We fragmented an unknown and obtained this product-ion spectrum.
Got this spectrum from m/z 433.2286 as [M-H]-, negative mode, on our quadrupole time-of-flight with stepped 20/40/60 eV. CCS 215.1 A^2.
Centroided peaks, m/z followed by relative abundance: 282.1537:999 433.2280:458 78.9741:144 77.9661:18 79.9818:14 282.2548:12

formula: C22H34N4O3S
groups: sulfonamide; benzene ring
name: N-{[5-(oxolan-3-yl)-4H-1,2,4-triazol-3-yl]methyl}-2,4,6-tris(propan-2-yl)benzene-1-sulfonamide
smiles: C(C)(C)c1cc(C(C)C)cc(C(C)C)c1S(=O)(=O)NCc1nnc(C2CCOC2)[nH]1
